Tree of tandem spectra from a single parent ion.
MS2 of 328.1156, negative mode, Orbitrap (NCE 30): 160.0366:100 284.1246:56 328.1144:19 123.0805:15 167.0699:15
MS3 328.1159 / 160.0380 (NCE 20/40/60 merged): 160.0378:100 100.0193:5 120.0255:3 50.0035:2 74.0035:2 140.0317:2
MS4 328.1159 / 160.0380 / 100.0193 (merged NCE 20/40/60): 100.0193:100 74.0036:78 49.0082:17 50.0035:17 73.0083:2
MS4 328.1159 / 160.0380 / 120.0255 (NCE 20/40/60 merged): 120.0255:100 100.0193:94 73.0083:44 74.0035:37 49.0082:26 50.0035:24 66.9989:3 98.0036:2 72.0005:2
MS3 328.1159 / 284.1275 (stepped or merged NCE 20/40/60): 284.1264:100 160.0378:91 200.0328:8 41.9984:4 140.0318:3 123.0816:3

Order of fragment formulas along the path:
C16H17F3NO3-, minus C9H12O3 gives C7H5F3N-, minus F3H3 gives C7H2N-
C16H17F3NO3-, minus C9H12O3 gives C7H5F3N-, minus F2H2 gives C7H3FN-
C16H17F3NO3-, minus CO2 gives C15H17F3NO-
1. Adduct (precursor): [M-H]-
2. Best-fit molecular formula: C16H18F3NO3
3. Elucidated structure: C1(CC(=O)O)(CC(=O)Nc2ccc(C(F)(F)F)cc2)CCCC1
4. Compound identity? (1-{2-oxo-2-[4-(trifluoromethyl)anilino]ethyl}cyclopentyl)acetic acid
